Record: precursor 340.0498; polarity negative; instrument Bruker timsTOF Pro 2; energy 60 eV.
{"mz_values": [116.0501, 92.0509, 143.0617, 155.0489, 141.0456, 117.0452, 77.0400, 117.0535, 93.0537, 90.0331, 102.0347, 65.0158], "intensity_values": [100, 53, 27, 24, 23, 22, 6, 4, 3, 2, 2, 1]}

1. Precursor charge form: [M-H]-
2. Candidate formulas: C17H12ClN3O3 (+1.0 ppm), C16H12N3O4P (+1.6 ppm), C20H8FN3O2 (-8.7 ppm); 100 CHNOPSFCl formulas within 10 ppm
3. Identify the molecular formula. C17H12ClN3O3
4. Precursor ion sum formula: C17H11ClN3O3-
5. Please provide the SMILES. O=C(O)c1cc(C(=O)Nc2ccccc2Cl)n(-c2ccccc2)n1
